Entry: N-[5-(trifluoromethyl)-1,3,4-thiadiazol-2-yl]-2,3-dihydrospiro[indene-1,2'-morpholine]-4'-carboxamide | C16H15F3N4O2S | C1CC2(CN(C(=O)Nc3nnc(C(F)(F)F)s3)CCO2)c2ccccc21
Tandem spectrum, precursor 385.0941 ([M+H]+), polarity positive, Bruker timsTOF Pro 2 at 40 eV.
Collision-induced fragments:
(129.070 100), (195.979 20) [C4HF3N3OS+], (190.123 18) [C12H16NO+], (128.063 12), (145.089 11), (188.108 10), (170.000 6) [C3H3F3N3S+], (154.066 5), (127.055 4), (198.092 4), (131.086 3) [C10H11+], (170.097 2) [C12H12N+]
Ion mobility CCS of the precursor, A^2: 182.9
